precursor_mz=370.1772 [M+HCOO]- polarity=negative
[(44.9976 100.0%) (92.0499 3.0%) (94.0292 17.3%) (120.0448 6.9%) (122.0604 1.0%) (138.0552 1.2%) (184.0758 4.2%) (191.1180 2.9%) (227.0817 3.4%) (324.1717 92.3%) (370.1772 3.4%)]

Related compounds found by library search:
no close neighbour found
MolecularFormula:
C19H23N3O2
Determine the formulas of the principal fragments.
324.1717 C19H22N3O2-; 227.0817 C13H11N2O2-; 94.0292 C5H4NO-
Connectivity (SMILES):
C1CCN(CCn2cc(C(=O)NCc3ccccc3)ccc2=O)C1
Compound:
N-BENZYL-6-OXO-1-[2-(PYRROLIDIN-1-YL)ETHYL]-1,6-DIHYDROPYRIDINE-3-CARBOXAMIDE
Instrument:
Orbitrap ID-X
Which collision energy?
stepped or merged NCE 15/20/60
